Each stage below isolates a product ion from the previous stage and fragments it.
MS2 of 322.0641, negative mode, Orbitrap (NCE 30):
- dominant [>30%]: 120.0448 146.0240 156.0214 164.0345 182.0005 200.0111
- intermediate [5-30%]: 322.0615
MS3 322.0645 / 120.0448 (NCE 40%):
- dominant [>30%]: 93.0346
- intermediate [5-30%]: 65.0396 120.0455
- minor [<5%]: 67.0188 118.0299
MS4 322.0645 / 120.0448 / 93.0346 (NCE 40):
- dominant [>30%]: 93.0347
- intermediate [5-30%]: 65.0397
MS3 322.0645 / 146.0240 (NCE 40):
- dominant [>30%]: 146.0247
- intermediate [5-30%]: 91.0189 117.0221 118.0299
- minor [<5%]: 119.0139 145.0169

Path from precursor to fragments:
C16H14ClFNO3-, minus C9H8ClFO2 gives C7H6NO-, minus CHN gives C6H5O-
C16H14ClFNO3-, minus C8H10ClFO gives C8H4NO2-
1. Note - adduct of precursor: [M-H]-
2. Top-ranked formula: C16H15ClFNO3
3. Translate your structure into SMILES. O=C(NCc1ccc(Cl)c(O)c1)OCCc1ccc(F)cc1
4. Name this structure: 4-FLUOROPHENETHYL 4-CHLORO-3-HYDROXYBENZYLCARBAMATE
